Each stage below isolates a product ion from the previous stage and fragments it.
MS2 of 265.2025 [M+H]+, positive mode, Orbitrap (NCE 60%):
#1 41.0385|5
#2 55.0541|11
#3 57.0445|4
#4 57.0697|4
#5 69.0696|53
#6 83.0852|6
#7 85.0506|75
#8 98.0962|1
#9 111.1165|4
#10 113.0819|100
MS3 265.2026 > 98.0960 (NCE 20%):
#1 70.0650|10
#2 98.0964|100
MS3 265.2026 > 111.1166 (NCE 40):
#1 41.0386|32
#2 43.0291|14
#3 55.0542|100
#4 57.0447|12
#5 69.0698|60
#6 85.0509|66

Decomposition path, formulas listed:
C14H25N4O+ -(C8H13N3O)-> C6H12N+
C14H25N4O+ -(C6H10N4O)-> C8H15+
FORMULA	C14H24N4O
SMILES	CCn1cnnc1NC(=O)CC1CCCCC1(C)C
